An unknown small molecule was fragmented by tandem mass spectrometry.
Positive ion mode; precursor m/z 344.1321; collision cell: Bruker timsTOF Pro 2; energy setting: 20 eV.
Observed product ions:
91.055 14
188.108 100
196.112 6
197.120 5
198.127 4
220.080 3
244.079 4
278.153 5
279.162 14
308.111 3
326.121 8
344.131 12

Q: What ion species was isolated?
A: [M+H]+
Q: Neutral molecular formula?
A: C19H21NO3S
Q: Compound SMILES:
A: O=C(Nc1cccc(CS(=O)(=O)Cc2ccccc2)c1)C1CCC1
